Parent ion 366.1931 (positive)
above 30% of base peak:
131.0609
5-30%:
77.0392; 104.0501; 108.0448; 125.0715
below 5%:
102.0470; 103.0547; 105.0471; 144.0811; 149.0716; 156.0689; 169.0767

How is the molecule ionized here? [M+H]+
Possible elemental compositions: C20H23N5O2 (+1.8 ppm), C17H27N5O2S (-7.5 ppm), C17H24F5N3 (-8.8 ppm), C14H27F4NO5 (+9.0 ppm); 41 CHNOPSFCl formulas within 10 ppm
Molecular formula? C20H23N5O2
Structure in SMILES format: CC(=O)NCc1cc(OC2CCN(Cc3cccc4cn[nH]c34)C2)ccn1
Instrument: Bruker timsTOF Pro 2
Which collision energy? 60 eV
CCS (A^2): 182.8
